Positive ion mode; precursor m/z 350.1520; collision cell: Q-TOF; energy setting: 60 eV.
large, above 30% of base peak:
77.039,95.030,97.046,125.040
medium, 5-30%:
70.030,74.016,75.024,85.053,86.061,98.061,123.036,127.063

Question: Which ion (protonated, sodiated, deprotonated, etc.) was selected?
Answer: [M+H]+
Question: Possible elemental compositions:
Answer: C20H19F4N (-1.8 ppm), C9H22ClF2N7O3 (+1.9 ppm), C17H20FN3O4 (+2.7 ppm), C13H24F4NO3P (+5.0 ppm), C13H26ClF2NO5 (-5.8 ppm); 63 CHNOPSFCl formulas within 10 ppm
Question: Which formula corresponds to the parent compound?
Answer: C17H20FN3O4
Question: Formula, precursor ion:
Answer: C17H21FN3O4+
Question: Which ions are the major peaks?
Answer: 127.063 C6H9NO2+, 125.040 C7H6FO+, 98.061 C5H8NO+, 97.046 C6H6F+, 95.030 C6H4F+, 86.061 C4H8NO+, 85.053 C4H7NO+, 70.030 C3H4NO+
Question: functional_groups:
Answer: amide, benzene ring, morpholine, aryl fluoride
Question: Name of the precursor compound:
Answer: 2-(2-fluorophenoxy)-1-{3-[5-(propan-2-yl)-1,3,4-oxadiazol-2-yl]morpholin-4-yl}ethan-1-one
Question: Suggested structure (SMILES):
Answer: C1OCCN(C(=O)COc2ccccc2F)C1c1nnc(C(C)C)o1
